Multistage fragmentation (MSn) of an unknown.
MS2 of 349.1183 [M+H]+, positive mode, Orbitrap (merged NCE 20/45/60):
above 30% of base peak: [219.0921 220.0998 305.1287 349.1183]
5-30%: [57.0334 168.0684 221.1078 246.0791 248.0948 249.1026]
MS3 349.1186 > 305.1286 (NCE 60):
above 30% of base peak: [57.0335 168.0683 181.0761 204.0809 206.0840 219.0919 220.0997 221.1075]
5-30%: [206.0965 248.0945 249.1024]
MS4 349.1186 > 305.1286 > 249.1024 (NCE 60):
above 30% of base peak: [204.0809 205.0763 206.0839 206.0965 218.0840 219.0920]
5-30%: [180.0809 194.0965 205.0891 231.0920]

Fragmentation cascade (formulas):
C20H17N2O4+ -(CO2)-> C19H17N2O2+ -(C3H4O)-> C16H13N2O+
FORMULA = C20H16N2O4
CLASS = Alkaloids and derivatives > Camptothecins
SMILES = CCC1(O)C(=O)OCc2c1cc1n(c2=O)Cc2cc3ccccc3nc2-1
NAME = camptothecin
REPORTED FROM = Camptotheca acuminata, Nothapodytes nimmoniana, Ophiorrhiza pumila and 8 more
